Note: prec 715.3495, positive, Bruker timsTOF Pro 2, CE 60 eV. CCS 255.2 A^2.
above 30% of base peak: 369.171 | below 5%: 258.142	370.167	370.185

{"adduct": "[2M+Na]+", "neutral_mass": "346.1805", "formula": "C18H23FN4O2"}
